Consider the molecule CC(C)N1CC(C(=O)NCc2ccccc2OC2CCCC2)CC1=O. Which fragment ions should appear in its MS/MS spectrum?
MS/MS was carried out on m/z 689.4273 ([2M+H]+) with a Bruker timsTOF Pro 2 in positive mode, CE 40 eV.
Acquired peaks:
# LOW ABUNDANCE
183.1130 [C9H15N2O2+] 206.0816 [C11H12NO3+]
# LESS ABUNDANT
107.0498 [C7H7O+] 175.1118 [C12H15O+] 345.2179 [C20H29N2O3+]
# ABUNDANT
171.1133 [C8H15N2O2+] 277.1551 [C15H21N2O3+]
Collision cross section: 263.3
